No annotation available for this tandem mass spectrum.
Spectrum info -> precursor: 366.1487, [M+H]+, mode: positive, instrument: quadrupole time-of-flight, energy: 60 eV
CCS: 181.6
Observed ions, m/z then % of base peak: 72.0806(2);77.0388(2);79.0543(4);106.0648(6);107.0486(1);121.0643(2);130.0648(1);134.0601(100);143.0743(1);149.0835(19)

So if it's [M+H]+, the molecule itself is 366.1487 - 1.0073 = 365.1414 Da.
Of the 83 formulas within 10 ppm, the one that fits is C17H23N3O4S (+1.4 ppm, RDBE 8).
Subformula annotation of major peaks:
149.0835 C9H11NO+, loss of C8H13N2O3S
134.0601 C8H8NO+, loss of C9H16N2O3S
106.0648 C7H8N+, loss of C10H16N2O4S
79.0543 C6H7+, loss of C11H17N3O4S
Putative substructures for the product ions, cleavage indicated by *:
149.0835 *NCC(*)c1ccc(OC)cc1
79.0543 *c1ccc(*)cc1
Pretty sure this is N-[2-(4-methoxyphenyl)-2-(pyrrolidin-1-yl)ethyl]-1-(1,2-oxazol-3-yl)methanesulfonamide, C17H23N3O4S, SMILES COc1ccc(C(CNS(=O)(=O)Cc2ccon2)N2CCCC2)cc1.
